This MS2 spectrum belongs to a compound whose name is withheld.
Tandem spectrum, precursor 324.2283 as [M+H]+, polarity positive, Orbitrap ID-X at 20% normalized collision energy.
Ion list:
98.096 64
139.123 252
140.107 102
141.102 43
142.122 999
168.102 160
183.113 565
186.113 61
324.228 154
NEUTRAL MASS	323.2209
PRECURSOR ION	C17H30N3O3+
FRAGMENTS	183.113 C9H15N2O2+; 168.102 C9H14NO2+; 142.122 C8H16NO+; 140.107 C8H14NO+; 139.123 C8H15N2+
FORMULA	C17H29N3O3
RDBE	5
GROUPS	amide; urea; piperidine; pyrrolidine
SMILES	CC(=O)N1CCC(NC(=O)N2CCC(C3CCOC3)C2)C(C)C1
